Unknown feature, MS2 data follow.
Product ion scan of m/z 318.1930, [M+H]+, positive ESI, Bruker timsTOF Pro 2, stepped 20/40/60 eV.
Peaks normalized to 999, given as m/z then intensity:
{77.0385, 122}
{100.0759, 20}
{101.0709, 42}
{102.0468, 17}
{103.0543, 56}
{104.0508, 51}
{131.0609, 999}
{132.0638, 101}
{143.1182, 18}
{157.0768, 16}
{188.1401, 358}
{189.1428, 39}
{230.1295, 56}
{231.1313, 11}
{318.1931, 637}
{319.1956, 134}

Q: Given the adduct [M+H]+, what is the neutral mass? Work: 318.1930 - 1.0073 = 317.1857 Da.
15 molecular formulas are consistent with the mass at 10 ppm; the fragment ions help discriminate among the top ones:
C16H23N5O2 +1.7 ppm, 91%
C13H24FN5O3 -1.9 ppm, 36%
C14H28N3O3P -3.5 ppm, 30%
C13H27N5O2S -8.9 ppm, 35%
C14H22F3N5 +9.4 ppm, 24%
Most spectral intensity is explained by C16H23N5O2; it sits at +1.7 ppm with RDBE 8.
Fragment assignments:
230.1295 C13H16N3O+, loss of C3H8N2O
188.1401 C8H18N3O2+, loss of C8H6N2
131.0609 C8H7N2+, loss of C8H17N3O2
101.0709 C4H9N2O+, loss of C12H15N3O
77.0385 C6H5+, loss of C10H19N5O2; phenyl
All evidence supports C16H23N5O2 with the connectivity CN(CC(N)=O)CC1CN(Cc2ccc3cn[nH]c3c2)CCO1.
A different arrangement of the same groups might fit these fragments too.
